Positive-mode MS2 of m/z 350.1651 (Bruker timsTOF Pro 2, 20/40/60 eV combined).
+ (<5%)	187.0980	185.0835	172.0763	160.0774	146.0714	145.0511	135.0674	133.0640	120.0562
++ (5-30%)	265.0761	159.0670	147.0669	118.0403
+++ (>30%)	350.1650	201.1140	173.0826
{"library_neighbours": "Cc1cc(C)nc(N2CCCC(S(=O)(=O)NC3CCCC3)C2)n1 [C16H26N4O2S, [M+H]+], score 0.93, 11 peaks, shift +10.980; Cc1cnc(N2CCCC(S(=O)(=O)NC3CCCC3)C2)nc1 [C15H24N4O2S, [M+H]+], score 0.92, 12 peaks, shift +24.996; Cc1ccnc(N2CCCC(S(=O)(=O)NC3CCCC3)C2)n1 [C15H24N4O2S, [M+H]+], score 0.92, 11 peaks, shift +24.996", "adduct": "[M+H]+", "candidate_formulas": "C16H23N5O2S (+1.7 ppm), C13H22ClF2N7 (-4.3 ppm), C14H22F3N5S (+8.7 ppm); 53 CHNOPSFCl formulas within 10 ppm", "formula": "C16H23N5O2S", "fragments": "201.1140 C11H13N4+; 173.0826 C9H9N4+; 159.0670 C8H7N4+; 147.0669 C7H7N4+; 118.0403 C6H4N3+", "smiles": "O=S(=O)(NC1CCCC1)C1CCCN(c2nccc3nc[nH]c23)C1"}
